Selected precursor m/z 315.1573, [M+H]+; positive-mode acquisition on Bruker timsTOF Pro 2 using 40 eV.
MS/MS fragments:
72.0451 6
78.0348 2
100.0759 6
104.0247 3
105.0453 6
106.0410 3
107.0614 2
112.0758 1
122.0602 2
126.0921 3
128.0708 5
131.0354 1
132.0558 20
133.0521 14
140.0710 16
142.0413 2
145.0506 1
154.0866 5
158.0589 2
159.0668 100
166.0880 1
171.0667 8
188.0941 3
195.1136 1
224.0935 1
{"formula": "C15H18N6O2", "smiles": "CN(C)C(=O)C1CC(=O)N(C2CN(c3cnc(C#N)cn3)C2)C1"}
